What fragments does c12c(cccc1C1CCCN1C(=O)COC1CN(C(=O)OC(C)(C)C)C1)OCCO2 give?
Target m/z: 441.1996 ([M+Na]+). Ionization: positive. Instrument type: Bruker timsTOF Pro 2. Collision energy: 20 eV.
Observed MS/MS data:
341.148 0.85 = C17H22N2NaO4+
342.160 0.02
363.158 0.05
385.138 0.53 = C18H22N2NaO6+
441.201 1.00 = C22H30N2NaO6+
